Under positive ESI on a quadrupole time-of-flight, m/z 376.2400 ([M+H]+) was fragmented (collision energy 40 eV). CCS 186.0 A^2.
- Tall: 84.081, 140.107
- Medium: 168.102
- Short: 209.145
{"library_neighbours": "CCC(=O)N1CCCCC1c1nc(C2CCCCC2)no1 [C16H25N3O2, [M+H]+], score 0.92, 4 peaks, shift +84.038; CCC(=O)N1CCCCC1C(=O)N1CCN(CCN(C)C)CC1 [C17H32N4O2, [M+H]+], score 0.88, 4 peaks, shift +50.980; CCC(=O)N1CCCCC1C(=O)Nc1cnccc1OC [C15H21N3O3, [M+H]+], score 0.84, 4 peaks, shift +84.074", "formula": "C21H30FN3O2", "diagnostic_ions": "84.081 = tetrahydropyridinium (piperidine type)", "smiles": "CCC(=O)N1CCCCC1C(=O)N1CCCN(Cc2ccc(F)cc2)CC1"}
